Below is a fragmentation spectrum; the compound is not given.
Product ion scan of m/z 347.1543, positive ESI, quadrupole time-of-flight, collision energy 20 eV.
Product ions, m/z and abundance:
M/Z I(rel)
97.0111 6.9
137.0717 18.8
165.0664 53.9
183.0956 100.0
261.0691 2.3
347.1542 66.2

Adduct [M+H]+ -> M = 347.1543 - 1.0073 = 346.1470 Da
Mass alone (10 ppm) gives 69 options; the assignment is C17H22N4O2S, error +2.0 ppm, RDBE 9.
Identify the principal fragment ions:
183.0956 C9H15N2S+, loss of C8H8N2O2
165.0664 C8H9N2O2+, loss of C9H14N2S
137.0717 C7H9N2O+, loss of C10H14N2OS
97.0111 C5H5S+, loss of C12H18N4O2
Proposed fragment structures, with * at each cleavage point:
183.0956 *N1CCN(Cc2ccsc2)CC1
165.0664 *C(=O)Cc1c(C)nc(C)[nH]c1=O
137.0717 *Cc1c(C)nc(C)[nH]c1=O
97.0111 *Cc1ccsc1
Compound: 2,6-dimethyl-5-(2-oxo-2-{4-[(thiophen-3-yl)methyl]piperazin-1-yl}ethyl)-3,4-dihydropyrimidin-4-one. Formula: C17H22N4O2S. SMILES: Cc1nc(C)c(CC(=O)N2CCN(Cc3ccsc3)CC2)c(=O)[nH]1.
